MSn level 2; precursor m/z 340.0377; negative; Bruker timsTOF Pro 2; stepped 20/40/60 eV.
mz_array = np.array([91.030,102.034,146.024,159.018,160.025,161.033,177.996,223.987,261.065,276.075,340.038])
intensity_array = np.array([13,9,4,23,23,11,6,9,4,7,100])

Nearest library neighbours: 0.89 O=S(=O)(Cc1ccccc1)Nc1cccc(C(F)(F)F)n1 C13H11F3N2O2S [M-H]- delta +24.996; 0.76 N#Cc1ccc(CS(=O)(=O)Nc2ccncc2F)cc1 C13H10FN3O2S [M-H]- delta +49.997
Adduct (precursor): [M-H]-
Molecular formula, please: C14H10F3N3O2S
Annotate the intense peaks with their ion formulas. 223.987 C6H3F3N2O2S-; 177.996 C8H4NO2S-; 161.033 C6H4F3N2-; 159.018 C6H2F3N2-; 102.034 C7H4N-; 91.030 C5H3N2-
Unsaturation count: 10
Which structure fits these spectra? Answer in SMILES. N#Cc1ccc(CS(=O)(=O)Nc2cccc(C(F)(F)F)n2)cc1
Compound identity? 1-(4-cyanophenyl)-N-[6-(trifluoromethyl)pyridin-2-yl]methanesulfonamide
